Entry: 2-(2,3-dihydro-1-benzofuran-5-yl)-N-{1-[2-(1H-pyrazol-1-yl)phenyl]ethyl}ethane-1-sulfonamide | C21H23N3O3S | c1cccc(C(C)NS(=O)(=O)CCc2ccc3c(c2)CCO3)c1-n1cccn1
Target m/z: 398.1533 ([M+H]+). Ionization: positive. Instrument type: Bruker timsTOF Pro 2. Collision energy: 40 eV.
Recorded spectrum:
93.0452	2
103.0548	3
130.0656	2
144.0813	7
147.0810	2
156.0689	10
171.0924	100
CCS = 187.4
